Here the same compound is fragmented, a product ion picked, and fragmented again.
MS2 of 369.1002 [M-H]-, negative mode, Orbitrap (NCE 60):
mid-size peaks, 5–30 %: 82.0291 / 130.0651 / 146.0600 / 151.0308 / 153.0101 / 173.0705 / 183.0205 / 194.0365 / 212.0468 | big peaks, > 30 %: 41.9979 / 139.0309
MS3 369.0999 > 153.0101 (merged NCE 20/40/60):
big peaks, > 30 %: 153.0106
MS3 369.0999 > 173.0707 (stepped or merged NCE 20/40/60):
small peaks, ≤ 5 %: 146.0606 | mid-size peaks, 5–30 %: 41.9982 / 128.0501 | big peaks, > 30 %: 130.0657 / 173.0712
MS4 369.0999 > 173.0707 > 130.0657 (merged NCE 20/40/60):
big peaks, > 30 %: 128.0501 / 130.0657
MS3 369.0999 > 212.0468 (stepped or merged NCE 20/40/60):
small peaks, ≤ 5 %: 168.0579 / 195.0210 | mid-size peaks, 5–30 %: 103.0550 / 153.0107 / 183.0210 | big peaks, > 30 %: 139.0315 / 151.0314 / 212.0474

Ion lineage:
C20H18ClN2O3- -(C10H9ClO2)-> C10H9N2O- -(CHNO)-> C9H8N-
C20H18ClN2O3- -(C10H7NO)-> C10H11ClNO2-
{"formula": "C20H19ClN2O3", "smiles": "O=C(O)CC(CNC(=O)Cc1c[nH]c2ccccc12)c1ccc(Cl)cc1"}
